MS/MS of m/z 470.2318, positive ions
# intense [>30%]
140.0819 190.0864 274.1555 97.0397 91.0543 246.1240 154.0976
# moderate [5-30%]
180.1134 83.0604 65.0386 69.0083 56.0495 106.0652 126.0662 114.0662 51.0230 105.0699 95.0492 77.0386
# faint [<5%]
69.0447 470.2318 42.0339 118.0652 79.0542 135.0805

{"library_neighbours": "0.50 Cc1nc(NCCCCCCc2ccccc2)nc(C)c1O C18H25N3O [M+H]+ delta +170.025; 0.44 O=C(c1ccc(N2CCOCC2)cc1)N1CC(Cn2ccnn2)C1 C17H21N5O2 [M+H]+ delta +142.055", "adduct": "[M+H]+", "formula": "C25H32ClN5O2", "smiles": "CCc1nn(CCCN2CCN(c3cccc(Cl)c3)CC2)c(=O)n1CCOc1ccccc1", "name": "nefazodone", "instrument": "Orbitrap ID-X, MSn scans merged into one pseudo-MS2", "collision_energy": "stepped or merged NCE 20/40/45/60"}
